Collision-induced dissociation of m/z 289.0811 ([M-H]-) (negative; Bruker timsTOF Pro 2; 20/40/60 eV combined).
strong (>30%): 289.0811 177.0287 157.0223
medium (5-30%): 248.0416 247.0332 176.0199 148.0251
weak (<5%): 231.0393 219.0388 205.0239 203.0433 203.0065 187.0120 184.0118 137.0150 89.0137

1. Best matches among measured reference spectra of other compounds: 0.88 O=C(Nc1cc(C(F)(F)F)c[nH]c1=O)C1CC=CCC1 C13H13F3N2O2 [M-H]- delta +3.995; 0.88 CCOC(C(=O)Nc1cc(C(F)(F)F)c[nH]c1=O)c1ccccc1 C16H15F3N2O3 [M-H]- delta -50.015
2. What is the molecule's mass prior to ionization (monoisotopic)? 290.0878
3. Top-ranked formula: C12H13F3N2O3
4. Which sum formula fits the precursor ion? C12H12F3N2O3-
5. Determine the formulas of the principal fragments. 248.0416 C9H7F3N2O3-; 177.0287 C6H4F3N2O-; 157.0223 C6H3F2N2O-
6. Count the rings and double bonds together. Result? 6
7. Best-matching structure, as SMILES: C=CCOC(C)C(=O)Nc1cc(C(F)(F)F)c[nH]c1=O
